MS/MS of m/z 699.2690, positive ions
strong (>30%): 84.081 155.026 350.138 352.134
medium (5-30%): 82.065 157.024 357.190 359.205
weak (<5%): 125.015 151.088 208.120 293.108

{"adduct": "[2M+H]+", "formula": "C16H20ClN5O2", "fragments": "350.138 C16H21ClN5O2+; 155.026 C8H8ClO+; 84.081 C5H10N+", "smiles": "COc1cc(Cl)ccc1CNC(=O)c1cn(C2CCNCC2)nn1", "instrument": "Bruker timsTOF Pro 2", "collision_energy": "stepped 20/40/60 eV", "ccs": "264.8"}
